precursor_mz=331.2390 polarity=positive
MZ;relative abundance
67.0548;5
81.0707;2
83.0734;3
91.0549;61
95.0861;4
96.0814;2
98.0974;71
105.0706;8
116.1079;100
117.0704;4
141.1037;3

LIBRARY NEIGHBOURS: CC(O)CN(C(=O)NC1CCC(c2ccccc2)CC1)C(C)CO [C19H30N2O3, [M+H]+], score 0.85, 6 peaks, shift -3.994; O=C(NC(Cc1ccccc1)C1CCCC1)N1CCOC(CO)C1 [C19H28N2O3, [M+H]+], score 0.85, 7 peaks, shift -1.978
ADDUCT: [M+H]+
CANDIDATE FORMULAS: C20H30N2O2 (+3.0 ppm), C10H28F2N8O2 (+4.2 ppm), C25H30 (-9.2 ppm); 13 CHNOPSFCl formulas within 10 ppm
FORMULA: C20H30N2O2
DIAGNOSTIC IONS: 91.0549 = benzyl/tropylium
SMILES: C1CCC(CNC(=O)N(C)CC2CC(O)C2)(Cc2ccccc2)C1
INSTRUMENT: Bruker timsTOF Pro 2
COLLISION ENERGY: 40 eV
